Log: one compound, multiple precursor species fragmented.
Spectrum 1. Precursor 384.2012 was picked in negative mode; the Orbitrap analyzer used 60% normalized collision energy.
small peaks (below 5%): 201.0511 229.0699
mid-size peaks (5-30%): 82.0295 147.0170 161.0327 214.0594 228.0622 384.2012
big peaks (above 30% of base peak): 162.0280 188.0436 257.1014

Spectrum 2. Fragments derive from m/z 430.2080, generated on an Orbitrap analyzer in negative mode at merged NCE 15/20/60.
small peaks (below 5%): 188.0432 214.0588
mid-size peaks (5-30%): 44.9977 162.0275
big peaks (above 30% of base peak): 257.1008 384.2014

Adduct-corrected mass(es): 385.2085 from 384.2012 as [M-H]-, 385.2098 from 430.2080 as [M+HCOO]-.
Formula	C18H26F3N5O
Fragments	from the [M-H]- precursor, 257.1014 C11H12F3N4-; 214.0594 C9H7F3N3-; 188.0436 C7H5F3N3-; 162.0280 C5H3F3N3-; 161.0327 C6H4F3N2-
Smiles	O=C(CN1CCC(Nc2cc(C(F)(F)F)ncn2)CC1)N1CCCCCC1
